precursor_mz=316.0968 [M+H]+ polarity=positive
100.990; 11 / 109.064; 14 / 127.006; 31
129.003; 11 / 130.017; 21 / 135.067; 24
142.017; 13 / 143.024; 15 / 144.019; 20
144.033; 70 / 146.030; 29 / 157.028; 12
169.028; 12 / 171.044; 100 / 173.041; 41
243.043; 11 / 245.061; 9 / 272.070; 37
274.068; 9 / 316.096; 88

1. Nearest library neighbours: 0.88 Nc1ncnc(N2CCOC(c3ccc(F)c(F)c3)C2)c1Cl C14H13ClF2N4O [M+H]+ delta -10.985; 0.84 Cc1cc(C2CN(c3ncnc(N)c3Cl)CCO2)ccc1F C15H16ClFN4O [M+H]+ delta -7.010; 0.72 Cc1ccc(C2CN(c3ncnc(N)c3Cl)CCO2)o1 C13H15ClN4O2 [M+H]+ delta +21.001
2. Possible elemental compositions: C18H15F2NS (+0.6 ppm), C15H14ClN5O (+2.7 ppm), C11H19ClFNO6 (+3.3 ppm), C18H12F3NO (+7.7 ppm), C12H14FN3O6 (+9.1 ppm); 55 CHNOPSFCl formulas within 10 ppm
3. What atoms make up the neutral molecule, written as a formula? C15H14ClN5O
4. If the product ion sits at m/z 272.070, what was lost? C2H4O
5. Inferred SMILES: C1COC(c2cccc(C#N)c2)CN1c1ncnc(N)c1Cl
6. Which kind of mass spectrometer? Bruker timsTOF Pro 2
7. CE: 40 eV
8. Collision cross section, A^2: 164.4
